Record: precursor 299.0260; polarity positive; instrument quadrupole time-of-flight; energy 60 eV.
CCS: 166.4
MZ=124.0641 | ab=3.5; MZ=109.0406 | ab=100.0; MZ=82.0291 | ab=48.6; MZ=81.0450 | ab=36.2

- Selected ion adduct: [M+H]+
- Write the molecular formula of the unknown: C12H11ClN2O3S
- Which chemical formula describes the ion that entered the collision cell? C12H12ClN2O3S+
- Determine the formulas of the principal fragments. 124.0641 C6H8N2O+; 109.0406 C5H5N2O+; 81.0450 C4H5N2+
- Count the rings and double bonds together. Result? 8
- Candidate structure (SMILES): COc1ccc(NS(=O)(=O)c2ccc(Cl)cc2)cn1
